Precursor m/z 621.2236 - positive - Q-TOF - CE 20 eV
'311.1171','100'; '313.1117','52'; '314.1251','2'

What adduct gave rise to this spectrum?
[2M+H]+
Determine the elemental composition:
C15H19ClN2O3
